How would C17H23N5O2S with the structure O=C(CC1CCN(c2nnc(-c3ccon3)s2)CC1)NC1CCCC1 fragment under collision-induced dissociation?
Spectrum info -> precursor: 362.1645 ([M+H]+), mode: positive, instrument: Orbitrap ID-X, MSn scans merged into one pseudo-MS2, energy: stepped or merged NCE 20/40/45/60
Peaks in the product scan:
53.0385: 19 (C4H5+), 55.0541: 9 (C4H7+), 57.9745: 14, 69.0697: 10 (C5H9+), 80.0494: 41 (C5H6N+), 81.0697: 10 (C6H9+), 83.0489: 10 (C5H7O+), 124.0214: 13, 194.1538: 10 (C12H20NO+), 233.0491: 100 (C10H9N4OS+), 277.0755: 31 (C12H13N4O2S+), 362.1640: 88 (C17H24N5O2S+)
